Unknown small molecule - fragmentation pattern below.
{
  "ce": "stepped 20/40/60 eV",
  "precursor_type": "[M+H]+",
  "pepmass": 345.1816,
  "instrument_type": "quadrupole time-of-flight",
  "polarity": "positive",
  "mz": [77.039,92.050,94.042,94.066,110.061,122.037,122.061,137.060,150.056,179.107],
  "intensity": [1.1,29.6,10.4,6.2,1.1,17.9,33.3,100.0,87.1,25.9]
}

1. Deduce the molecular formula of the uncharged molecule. C19H24N2O4
2. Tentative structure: CCCOc1ccc(CNC(=O)Cn2cccc(C)c2=O)cc1OC
